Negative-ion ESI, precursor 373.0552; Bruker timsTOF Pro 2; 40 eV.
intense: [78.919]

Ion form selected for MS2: [M-H]-
MolecularFormula: C18H19BrN2O2
Telltale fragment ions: 78.919 = bromide
Which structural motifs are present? carboxylic acid; tertiary amine; benzene ring; pyridine; piperidine; aryl bromide
Output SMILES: c1cccc(Br)c1C1CCN(Cc2ncccc2C(=O)O)CC1
Name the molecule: 2-{[4-(2-bromophenyl)piperidin-1-yl]methyl}pyridine-3-carboxylic acid
